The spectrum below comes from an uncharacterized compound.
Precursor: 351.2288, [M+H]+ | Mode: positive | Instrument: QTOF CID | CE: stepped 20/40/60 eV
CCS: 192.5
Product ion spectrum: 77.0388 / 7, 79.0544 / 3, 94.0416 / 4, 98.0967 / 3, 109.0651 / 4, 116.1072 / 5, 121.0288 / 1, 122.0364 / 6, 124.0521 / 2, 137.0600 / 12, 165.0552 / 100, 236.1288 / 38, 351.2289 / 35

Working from [M+H]+: M = 351.2288 - 1.0073 = 350.2215 Da.
Note: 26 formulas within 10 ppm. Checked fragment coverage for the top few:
C12H30N8O2S +0.8 ppm, 32%
C19H30N2O4 +2.8 ppm, 100%
C17H32F2N2OS +3.4 ppm, 85%
C14H31ClN6O2 +5.2 ppm, 79%
C12H27FN8O3 +7.2 ppm, 35%
C17H32F2N2OS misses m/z 137.0600; C19H30N2O4 gets it as C8H9O2+.
Of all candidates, C19H30N2O4 explains the product ions best (+2.8 ppm, RDBE 6).
Working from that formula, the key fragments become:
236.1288 C13H18NO3+, loss of C6H13NO
165.0552 C9H9O3+, loss of C10H22N2O
137.0600 C8H9O2+, loss of C11H22N2O2
122.0364 C7H6O2+, loss of C12H25N2O2
77.0388 C6H5+, loss of C13H26N2O4; phenyl
Correct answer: COc1ccc(C(=O)NCC(C)(C)N2CC(C)OC(C)C2)cc1OC with formula C19H30N2O4
